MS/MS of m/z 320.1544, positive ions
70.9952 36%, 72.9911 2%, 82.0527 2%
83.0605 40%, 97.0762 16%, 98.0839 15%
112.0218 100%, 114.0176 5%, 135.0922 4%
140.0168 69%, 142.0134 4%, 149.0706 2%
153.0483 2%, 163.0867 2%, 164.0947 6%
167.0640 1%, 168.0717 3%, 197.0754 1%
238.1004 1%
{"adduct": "[M+H]+", "neutral_mass": "319.1467", "formula": "C15H21N5OS", "smiles": "Cc1nc(C)c(C(=O)N2CCN(C)C(c3nccn3C)C2)s1", "instrument": "Bruker timsTOF Pro 2", "collision_energy": "60 eV", "ccs": "172.6"}
